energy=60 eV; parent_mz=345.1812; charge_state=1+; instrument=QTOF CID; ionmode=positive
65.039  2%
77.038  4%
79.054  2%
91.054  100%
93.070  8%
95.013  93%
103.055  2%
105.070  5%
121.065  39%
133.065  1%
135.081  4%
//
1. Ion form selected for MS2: [M+H]+
2. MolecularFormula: C19H24N2O4
3. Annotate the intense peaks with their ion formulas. 121.065 C8H9O+; 105.070 C8H9+; 95.013 C5H3O2+; 93.070 C7H9+; 91.054 C7H7+
4. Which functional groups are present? amide; methoxy; benzene ring; furan
5. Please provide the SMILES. c1ccc(OC)c(CC(C)(C)NC(=O)C(C)NC(=O)c2ccoc2)c1
